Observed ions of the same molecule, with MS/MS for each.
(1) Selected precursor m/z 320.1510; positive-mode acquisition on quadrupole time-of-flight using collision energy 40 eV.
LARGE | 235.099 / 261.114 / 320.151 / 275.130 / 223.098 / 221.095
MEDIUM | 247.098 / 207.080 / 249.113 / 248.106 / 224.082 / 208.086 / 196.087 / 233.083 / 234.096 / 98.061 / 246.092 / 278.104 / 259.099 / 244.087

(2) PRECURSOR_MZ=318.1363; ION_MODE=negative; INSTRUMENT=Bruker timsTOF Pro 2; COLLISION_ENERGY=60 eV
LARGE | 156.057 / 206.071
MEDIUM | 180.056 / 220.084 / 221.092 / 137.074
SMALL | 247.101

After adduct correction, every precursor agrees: 319.1437 from 320.1510 as [M+H]+; 319.1436 from 318.1363 as [M-H]-.
Formula: C18H17N5O
Fragments: from the [M-H]- precursor, 221.092 C14H11N3-; 220.084 C14H10N3-
Smiles: Cc1cc(N2CCCC2C(N)=O)n2c(nc3ccccc32)c1C#N
